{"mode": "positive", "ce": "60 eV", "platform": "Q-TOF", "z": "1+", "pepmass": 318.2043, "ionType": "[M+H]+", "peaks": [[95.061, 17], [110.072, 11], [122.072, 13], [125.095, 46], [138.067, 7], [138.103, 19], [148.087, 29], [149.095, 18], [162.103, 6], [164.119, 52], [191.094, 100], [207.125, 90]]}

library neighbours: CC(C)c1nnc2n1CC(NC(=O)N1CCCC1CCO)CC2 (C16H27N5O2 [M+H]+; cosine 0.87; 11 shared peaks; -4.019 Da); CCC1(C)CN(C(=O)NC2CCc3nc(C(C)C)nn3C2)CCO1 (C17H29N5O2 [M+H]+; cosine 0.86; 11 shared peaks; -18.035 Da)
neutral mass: 317.1964
candidate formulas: C15H23N7O (+1.9 ppm), C10H23F4N7 (+6.0 ppm), C12H27N7OS (-8.7 ppm); 15 CHNOPSFCl formulas within 10 ppm
formula: C15H23N7O
fragments: 207.125 C10H15N4O+; 191.094 C9H11N4O+; 164.119 C9H14N3+; 148.087 C8H10N3+; 138.103 C7H12N3+
groups: urea, pyrazole
smiles: CC(C)c1nc2n(n1)CC(NC(=O)NCCn1cccn1)CC2
